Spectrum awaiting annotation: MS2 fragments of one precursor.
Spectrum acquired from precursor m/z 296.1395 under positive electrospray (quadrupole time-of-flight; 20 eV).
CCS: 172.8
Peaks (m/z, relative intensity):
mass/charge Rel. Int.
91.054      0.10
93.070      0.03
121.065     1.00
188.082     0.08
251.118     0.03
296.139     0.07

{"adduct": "[M+H]+", "diagnostic_ions": "91.054 = benzyl/tropylium", "formula": "C17H17N3O2", "groups": "amide; methoxy; benzene ring; pyrazole", "smiles": "COc1ccccc1CNC(=O)Cn1ncc2ccccc21"}
